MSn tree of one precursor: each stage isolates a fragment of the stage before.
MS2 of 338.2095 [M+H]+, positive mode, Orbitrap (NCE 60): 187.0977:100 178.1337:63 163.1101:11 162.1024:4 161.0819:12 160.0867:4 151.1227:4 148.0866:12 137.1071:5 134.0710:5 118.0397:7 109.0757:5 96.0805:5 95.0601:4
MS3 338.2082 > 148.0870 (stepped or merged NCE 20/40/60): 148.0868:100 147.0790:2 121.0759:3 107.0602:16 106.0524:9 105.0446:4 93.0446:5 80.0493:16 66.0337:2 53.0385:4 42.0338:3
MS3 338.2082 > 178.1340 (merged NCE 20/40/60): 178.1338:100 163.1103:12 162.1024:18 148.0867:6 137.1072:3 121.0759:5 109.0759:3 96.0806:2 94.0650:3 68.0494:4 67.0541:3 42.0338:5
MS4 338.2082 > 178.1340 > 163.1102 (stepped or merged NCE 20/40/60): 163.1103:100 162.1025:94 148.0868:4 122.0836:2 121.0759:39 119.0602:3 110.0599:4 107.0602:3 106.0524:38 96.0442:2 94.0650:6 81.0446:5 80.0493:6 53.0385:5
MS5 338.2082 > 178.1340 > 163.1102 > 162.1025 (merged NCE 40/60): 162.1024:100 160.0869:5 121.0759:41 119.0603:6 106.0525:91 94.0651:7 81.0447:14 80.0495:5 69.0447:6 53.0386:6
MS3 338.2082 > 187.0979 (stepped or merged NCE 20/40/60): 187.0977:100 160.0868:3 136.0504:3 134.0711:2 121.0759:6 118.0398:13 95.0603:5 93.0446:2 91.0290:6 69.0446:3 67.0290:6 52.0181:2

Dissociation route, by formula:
C18H24N7+ -(C10H14N4)-> C8H10N3+
C18H24N7+ -(C8H8N4)-> C10H16N3+ -(CH3)-> C9H13N3+ -(H)-> C9H12N3+
C18H24N7+ -(C8H13N3)-> C10H11N4+
FORMULA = C18H23N7
SMILES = CCc1c(C)nc(C)nc1N1CCN(c2ccn3nccc3n2)CC1
